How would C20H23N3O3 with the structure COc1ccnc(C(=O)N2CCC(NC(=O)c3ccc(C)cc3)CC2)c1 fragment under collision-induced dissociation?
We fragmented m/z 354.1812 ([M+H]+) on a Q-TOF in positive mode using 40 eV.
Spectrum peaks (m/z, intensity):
219.114 9 = C12H15N2O2+
165.067 5 = C8H9N2O2+
136.040 7 = C7H6NO2+
119.050 100 = C8H7O+
108.045 22 = C6H6NO+
91.055 24 = C7H7+
Collision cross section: 187.7
